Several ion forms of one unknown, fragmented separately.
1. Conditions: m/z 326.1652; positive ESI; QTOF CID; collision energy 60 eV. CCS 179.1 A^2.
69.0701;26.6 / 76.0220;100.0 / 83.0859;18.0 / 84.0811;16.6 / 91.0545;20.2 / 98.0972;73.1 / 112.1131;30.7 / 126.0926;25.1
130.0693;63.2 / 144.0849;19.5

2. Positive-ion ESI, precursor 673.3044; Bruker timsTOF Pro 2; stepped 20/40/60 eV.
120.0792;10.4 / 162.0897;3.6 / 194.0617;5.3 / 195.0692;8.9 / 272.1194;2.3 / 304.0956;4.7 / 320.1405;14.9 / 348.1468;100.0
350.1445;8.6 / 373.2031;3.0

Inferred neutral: 325.1579 from 326.1652 as [M+H]+; 325.1576 from 673.3044 as [2M+Na]+
{"formula": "C14H23N5O2S", "fragments": "from the [M+H]+ precursor, 130.0693 C6H12NS+; 112.1131 C7H14N+; 98.0972 C6H12N+; 76.0220 C2H6NS+; 69.0701 C5H9+", "smiles": "CC1CCCN(C(=O)CSc2nnnn2C2CCOCC2)C1"}
